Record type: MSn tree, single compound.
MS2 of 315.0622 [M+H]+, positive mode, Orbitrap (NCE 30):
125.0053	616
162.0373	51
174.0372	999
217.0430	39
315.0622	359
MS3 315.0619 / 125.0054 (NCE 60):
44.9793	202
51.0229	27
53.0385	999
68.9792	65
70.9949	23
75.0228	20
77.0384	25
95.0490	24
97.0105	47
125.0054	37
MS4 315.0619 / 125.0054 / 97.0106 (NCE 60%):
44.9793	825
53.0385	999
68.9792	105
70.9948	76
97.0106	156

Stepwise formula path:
C16H15N2OS2+, minus C10H10N2S gives C6H5OS+, minus CO gives C5H5S+
1. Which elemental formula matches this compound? C16H14N2OS2
2. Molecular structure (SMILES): Cc1ccc(C(=O)NCc2cccnc2-c2ccsc2)s1
